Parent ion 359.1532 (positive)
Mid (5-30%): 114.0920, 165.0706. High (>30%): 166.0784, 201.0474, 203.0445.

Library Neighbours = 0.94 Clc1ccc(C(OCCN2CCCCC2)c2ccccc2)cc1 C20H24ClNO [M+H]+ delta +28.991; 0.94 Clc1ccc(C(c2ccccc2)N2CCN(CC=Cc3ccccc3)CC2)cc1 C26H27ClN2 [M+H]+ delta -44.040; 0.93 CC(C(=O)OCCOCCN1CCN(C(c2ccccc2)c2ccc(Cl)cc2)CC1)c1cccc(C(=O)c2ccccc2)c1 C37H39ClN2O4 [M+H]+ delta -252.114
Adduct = [M+H]+
Candidate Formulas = C10H24ClFN8OS (-2.0 ppm), C20H23ClN2O2 (+3.1 ppm), C15H20F6N2O (-5.7 ppm), C15H21ClF2N6 (-7.0 ppm); 77 CHNOPSFCl formulas within 10 ppm
Formula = C20H23ClN2O2
Fragments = 201.0474 C13H10Cl+, 166.0784 C13H10+, 165.0706 C13H9+, 114.0920 C6H12NO+
Smiles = O=C(CN1CCC(O)CC1)NC(c1ccccc1)c1ccc(Cl)cc1
Name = N-[(4-chlorophenyl)(phenyl)methyl]-2-(4-hydroxypiperidin-1-yl)acetamide
Instrument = Bruker timsTOF Pro 2
Collision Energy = 40 eV
Ccs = 196.5
